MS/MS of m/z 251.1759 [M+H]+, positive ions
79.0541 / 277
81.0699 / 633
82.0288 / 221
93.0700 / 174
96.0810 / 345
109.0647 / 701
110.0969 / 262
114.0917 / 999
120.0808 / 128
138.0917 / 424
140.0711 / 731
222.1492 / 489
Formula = C14H22N2O2
Precursor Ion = C14H23N2O2+
Groups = amide, secondary amine, piperidine, morpholine
Name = 3-{6-azaspiro[2.5]octane-1-carbonyl}-8-oxa-3-azabicyclo[3.2.1]octane
Smiles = O=C(C1CC12CCNCC2)N1CC2CCC(C1)O2
Instrument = Bruker timsTOF Pro 2
Collision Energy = 40 eV
Ccs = 158.1
